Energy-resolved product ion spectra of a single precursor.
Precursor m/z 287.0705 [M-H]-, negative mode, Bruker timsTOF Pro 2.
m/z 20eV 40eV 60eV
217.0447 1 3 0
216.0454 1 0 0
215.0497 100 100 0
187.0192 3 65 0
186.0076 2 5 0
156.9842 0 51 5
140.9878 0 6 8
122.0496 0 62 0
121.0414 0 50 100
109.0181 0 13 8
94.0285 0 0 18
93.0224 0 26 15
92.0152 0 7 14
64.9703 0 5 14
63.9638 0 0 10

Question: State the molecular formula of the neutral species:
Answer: C11H16N2O5S
Question: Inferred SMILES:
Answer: N(C)(CCC(=O)O)S(=O)(=O)c1ccc(OCC)nc1
